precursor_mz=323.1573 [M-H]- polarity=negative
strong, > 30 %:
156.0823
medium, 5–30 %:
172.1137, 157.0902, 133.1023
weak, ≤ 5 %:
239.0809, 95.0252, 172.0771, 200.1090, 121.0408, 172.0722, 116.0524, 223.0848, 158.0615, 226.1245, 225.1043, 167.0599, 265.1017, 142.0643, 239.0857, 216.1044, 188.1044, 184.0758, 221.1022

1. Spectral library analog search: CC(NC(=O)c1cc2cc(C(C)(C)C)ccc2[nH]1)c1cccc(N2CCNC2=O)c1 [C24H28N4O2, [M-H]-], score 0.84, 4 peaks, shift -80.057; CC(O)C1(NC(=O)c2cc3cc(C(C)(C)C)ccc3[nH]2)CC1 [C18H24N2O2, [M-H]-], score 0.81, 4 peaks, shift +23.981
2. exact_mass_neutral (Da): 324.1649
3. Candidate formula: C17H22F2N2O2
4. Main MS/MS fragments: 172.1137 C12H14N-; 157.0902 C11H11N-; 156.0823 C11H10N-; 133.1023 C10H13-; 95.0252 C4H3N2O-
5. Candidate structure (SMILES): CC(C)(C)c1ccc(C(=O)NCC(=O)N2CCC2C(F)F)cc1
6. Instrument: Bruker timsTOF Pro 2
7. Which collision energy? 60 eV
8. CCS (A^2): 182.8
